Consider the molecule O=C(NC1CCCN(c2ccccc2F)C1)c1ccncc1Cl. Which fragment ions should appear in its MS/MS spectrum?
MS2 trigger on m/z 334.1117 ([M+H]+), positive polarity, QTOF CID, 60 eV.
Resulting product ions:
Mid-size peaks, 5-30%: 124.057 [C7H7FN+], 150.072 [C9H9FN+], 139.990 [C6H3ClNO+], 178.103 [C11H13FN+], 109.046 [C7H6F+], 148.056 [C9H7FN+], 84.984, 176.088 [C11H11FN+], 162.072 [C10H9FN+], 118.066 [C8H8N+], 135.048 [C8H6FN+], 77.039 [C6H5+], 102.034 [C7H4N+], 116.062
Big peaks, above 30% of base peak: 122.041 [C7H5FN+], 136.057 [C8H7FN+], 95.030 [C6H4F+], 111.996
